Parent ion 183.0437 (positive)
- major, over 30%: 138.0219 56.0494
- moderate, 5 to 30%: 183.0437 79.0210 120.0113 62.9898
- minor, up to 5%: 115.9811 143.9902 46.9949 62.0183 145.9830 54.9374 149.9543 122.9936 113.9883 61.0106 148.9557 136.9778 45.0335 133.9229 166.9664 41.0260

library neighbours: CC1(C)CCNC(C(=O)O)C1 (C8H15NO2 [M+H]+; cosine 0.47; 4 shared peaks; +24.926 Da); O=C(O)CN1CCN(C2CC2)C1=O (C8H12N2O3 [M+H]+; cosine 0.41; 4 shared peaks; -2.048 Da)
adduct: [M+H]+
formula: C4H10N2O4S
smiles: NC(=O)CNCCS(=O)(=O)O
instrument: Orbitrap ID-X
collision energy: merged NCE 15/20/60
